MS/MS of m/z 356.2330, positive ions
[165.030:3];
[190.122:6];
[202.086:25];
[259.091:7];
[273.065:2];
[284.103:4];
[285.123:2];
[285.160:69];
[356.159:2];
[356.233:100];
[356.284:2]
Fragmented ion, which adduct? [M+H]+. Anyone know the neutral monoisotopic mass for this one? 355.2260. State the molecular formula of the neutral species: C21H29N3O2. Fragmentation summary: 285.160 C17H21N2O2+, 202.086 C12H12NO2+. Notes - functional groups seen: amide; methoxy; tertiary amine; benzene ring; indole; pyrrolidine. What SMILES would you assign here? COCCn1cc(C(=O)N2CCCC2CN2CCCC2)c2ccccc21. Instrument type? Orbitrap ID-X. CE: NCE 20%.
